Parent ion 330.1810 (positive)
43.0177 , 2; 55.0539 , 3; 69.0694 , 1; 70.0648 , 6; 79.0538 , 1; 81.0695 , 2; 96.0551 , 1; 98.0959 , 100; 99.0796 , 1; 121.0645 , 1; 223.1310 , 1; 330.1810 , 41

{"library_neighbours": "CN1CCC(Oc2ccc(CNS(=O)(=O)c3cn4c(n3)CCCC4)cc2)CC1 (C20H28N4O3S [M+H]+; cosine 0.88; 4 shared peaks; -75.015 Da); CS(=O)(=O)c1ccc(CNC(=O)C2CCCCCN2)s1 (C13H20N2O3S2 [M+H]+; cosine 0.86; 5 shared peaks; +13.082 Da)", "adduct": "[M+H]+", "candidate_formulas": "C18H23N3O3 (-0.7 ppm), C9H25FN7O3P (-1.0 ppm), C14H27F3NO2P (+1.7 ppm), C12H24N7O2P (+2.5 ppm); 17 CHNOPSFCl formulas within 5 ppm", "formula": "C18H23N3O3", "fragments": "98.0959 C6H12N+; 70.0648 C4H8N+; 55.0539 C4H7+", "rdbe": "9", "smiles": "O=C(CN1CCCCC1)Nc1c(C(=O)OCC)[nH]c2ccccc12", "instrument": "Orbitrap ID-X", "collision_energy": "merged NCE 20/30/60"}
